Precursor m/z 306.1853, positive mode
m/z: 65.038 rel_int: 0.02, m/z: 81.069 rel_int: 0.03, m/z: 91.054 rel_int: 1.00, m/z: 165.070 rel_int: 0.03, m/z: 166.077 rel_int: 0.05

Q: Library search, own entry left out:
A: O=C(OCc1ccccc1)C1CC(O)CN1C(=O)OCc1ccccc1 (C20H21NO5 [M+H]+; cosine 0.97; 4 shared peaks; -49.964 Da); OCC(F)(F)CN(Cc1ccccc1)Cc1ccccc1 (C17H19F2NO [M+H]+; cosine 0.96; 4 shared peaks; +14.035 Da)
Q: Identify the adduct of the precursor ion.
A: [M+H]+
Q: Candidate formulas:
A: C21H23NO (+0.2 ppm), C13H24F5NO (+0.7 ppm), C13H25ClFN5 (-0.7 ppm), C16H23F4N (+4.5 ppm); 8 CHNOPSFCl formulas within 5 ppm
Q: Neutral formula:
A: C21H23NO
Q: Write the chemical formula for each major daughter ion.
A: 91.054 C7H7+; 81.069 C6H9+
Q: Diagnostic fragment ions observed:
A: 91.054 = benzyl/tropylium
Q: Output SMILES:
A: C1C=CCC(C(=O)N(Cc2ccccc2)Cc2ccccc2)C1
Q: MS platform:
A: Orbitrap ID-X
Q: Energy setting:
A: NCE 60
